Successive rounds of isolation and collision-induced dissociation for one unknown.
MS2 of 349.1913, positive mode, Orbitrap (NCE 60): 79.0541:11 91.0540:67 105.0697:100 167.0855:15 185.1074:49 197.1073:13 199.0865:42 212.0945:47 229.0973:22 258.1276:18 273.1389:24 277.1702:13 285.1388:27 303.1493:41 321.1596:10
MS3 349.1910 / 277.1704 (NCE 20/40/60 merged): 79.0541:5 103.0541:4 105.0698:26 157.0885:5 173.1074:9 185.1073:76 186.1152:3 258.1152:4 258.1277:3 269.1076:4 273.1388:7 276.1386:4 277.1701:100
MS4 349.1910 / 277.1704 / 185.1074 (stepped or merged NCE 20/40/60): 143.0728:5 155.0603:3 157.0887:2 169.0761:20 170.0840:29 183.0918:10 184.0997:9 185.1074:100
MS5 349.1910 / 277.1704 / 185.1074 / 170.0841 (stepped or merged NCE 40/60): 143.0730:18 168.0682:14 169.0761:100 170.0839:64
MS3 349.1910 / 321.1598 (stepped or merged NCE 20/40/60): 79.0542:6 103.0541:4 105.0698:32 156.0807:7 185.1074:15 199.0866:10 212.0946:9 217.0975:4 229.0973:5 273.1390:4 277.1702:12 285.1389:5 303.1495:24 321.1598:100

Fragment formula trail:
C22H25N2O2+, minus C3H4O2 gives C19H21N2+, minus C7H8 gives C12H13N2+, minus CH3 gives C11H10N2+
C22H25N2O2+, minus C2H4 gives C20H21N2O2+
Adduct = [M+H]+
Formula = C22H24N2O2
Smiles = c1(C)cc(C)c2ncc(C(=O)OCC)c(NCCc3ccccc3)c2c1
